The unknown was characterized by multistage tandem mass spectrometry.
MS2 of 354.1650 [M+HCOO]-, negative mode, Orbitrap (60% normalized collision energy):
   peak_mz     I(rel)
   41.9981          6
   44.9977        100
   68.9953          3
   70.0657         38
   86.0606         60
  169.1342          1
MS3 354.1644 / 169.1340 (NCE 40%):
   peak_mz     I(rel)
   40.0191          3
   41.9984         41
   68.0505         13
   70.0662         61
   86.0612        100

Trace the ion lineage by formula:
C14H23F3N3O4-, minus C5H6F3NO3 gives C9H17N2O-
Question: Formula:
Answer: C13H22F3N3O2
Question: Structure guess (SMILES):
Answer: CC(C)C(=O)N1CCCN(C(=O)NC(C)C(F)(F)F)CC1
